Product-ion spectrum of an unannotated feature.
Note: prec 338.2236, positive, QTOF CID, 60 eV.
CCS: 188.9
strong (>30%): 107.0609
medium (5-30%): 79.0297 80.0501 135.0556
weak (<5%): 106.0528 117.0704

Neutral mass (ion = [M+H]+): 338.2236 - 1.0073 = 337.2163 Da.
Accurate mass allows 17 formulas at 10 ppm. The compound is C21H27N3O (+2.7 ppm, 10 rings plus double bonds).
So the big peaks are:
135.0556 C7H7N2O+, loss of C14H21N
107.0609 C6H7N2+, loss of C15H21NO
80.0501 C5H6N+, loss of C16H22N2O
79.0297 C4H3N2+, loss of C17H25NO
Observed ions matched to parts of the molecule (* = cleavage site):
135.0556 *C(=O)CCc1cnccn1
107.0609 *CCc1cnccn1
80.0501 *C1CCCCN1*
79.0297 *c1cnccn1
Verdict: CC(C)c1ccc(C2CCCCN2C(=O)CCc2cnccn2)cc1 (formula C21H27N3O).
